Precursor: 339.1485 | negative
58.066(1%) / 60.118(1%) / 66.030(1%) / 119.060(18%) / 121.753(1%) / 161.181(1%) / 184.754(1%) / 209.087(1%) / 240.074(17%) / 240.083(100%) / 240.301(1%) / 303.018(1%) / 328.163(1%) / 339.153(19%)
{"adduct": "[M-H]-", "formula": "C15H24N4O3S", "rdbe": "6", "smiles": "CC(C)(C)NC(=O)N1CCN(c2ccc(S(N)(=O)=O)cc2)CC1", "instrument": "Bruker timsTOF Pro 2", "collision_energy": "stepped 20/40/60 eV", "ccs": "195.7"}
